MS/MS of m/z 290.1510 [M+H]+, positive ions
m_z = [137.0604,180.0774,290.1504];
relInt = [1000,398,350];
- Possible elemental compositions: C7H21ClFN7O2 (+2.7 ppm), C15H19N3O3 (+3.7 ppm), C15H19F4N (-5.7 ppm), C11H23F3NO2P (+6.5 ppm); 21 CHNOPSFCl formulas within 10 ppm
- Suggest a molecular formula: C15H19N3O3
- Annotated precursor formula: C15H20N3O3+
- For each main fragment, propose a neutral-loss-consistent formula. 180.0774 C8H10N3O2+; 137.0604 C8H9O2+
- Proposed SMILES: CCc1oc(C(=O)N2CCC(c3nc(C)no3)C2)cc1C
- MS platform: Bruker timsTOF Pro 2
- Collision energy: 20 eV
- CCS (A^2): 170.9
